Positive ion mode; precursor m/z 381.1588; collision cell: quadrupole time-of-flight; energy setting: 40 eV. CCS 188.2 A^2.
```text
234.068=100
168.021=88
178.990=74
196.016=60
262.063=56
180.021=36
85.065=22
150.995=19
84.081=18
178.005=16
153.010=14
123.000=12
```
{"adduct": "[M+H]+", "formula": "C19H25ClN2O4", "groups": "amide, alcohol, benzene ring, aryl chloride", "smiles": "CC1(CO)CCN1C(=O)Cc1c(Cl)cccc1C(=O)N1CCC1(C)CO"}
